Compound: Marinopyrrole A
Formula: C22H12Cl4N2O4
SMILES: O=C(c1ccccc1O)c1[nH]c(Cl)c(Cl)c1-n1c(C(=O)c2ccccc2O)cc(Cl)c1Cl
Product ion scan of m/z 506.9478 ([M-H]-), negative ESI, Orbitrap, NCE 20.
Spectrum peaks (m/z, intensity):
- BIG PEAKS: 506.9466 [C22H11Cl4N2O4-]
- MID-SIZE PEAKS: 350.9487, 386.9256 [C15H7Cl4N2O2-], 470.9701 [C22H10Cl3N2O4-]
